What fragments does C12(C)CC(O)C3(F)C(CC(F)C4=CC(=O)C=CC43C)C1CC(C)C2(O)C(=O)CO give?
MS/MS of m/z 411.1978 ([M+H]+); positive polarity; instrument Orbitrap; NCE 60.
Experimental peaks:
Big peaks (above 30% of base peak) at m/z 121.0651 [C8H9O+] / 91.0544 [C7H7+].
Mid-size peaks (5-30%) at m/z 235.1131 [C14H16FO2+] / 171.0814 [C9H12FO2+] / 145.0653 [C10H9O+] / 135.0810 [C9H11O+] / 107.0858 [C8H11+] / 105.0702 [C8H9+].
